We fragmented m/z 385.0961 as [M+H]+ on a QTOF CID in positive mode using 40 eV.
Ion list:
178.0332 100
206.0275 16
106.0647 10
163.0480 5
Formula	C18H16N4O4S
Smiles	c1cc(C(=O)OCC(=O)Nc2sc3c(c2C(N)=O)CCC3)cc2nccn12
Name	({3-carbamoyl-4H,5H,6H-cyclopenta[b]thiophen-2-yl}carbamoyl)methyl imidazo[1,2-a]pyridine-7-carboxylate
